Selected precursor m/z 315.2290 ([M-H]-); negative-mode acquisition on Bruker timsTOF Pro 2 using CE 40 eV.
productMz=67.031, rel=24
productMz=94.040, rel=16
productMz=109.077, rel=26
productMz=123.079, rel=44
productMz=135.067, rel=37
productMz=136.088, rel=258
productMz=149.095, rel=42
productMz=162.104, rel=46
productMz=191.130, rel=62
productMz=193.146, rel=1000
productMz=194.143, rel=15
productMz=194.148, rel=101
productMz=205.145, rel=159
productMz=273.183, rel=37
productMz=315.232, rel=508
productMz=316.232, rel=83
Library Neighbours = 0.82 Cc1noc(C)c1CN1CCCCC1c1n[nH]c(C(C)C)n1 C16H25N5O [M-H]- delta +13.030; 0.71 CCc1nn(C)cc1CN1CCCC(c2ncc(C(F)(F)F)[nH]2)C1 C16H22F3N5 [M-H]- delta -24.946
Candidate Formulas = C16H32N2O4 (+0.2 ppm), C17H28N6 (-4.0 ppm), C17H33FN2S (+4.5 ppm), C16H33ClN4 (-9.8 ppm); 8 CHNOPSFCl formulas within 10 ppm
Formula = C17H28N6
Smiles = CC(C)c1nc(C2CCCCN2Cc2nccn2C(C)C)n[nH]1
Name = 2-[5-(propan-2-yl)-1H-1,2,4-triazol-3-yl]-1-{[1-(propan-2-yl)-1H-imidazol-2-yl]methyl}piperidine
